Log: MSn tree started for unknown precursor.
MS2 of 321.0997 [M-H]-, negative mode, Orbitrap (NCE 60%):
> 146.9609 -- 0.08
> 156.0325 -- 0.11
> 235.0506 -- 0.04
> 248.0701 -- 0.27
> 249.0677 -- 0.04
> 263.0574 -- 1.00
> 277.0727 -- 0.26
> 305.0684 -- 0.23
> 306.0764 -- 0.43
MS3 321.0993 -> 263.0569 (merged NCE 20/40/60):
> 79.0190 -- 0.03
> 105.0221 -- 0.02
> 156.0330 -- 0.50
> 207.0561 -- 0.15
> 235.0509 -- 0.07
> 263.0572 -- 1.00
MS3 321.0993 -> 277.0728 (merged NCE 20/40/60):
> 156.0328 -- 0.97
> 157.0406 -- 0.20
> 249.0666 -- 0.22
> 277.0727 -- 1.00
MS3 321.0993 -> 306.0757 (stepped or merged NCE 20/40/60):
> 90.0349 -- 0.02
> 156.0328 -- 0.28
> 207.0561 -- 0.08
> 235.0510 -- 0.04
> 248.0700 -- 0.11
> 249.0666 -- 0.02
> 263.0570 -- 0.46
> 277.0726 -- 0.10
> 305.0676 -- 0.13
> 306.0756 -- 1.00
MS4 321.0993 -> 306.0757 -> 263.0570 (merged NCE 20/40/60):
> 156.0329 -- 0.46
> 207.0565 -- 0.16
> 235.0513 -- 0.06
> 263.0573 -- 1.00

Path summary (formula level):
C17H13N4O3- -(C3H6O)-> C14H7N4O2-
C17H13N4O3- -(C2H4O)-> C15H9N4O2-
C17H13N4O3- -(CH3)-> C16H10N4O3- -(C2H3O)-> C14H7N4O2-
{"formula": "C17H14N4O3", "smiles": "COc1cc(OC)cc(-c2nc3c4ccccc4[nH]c(=O)n3n2)c1"}
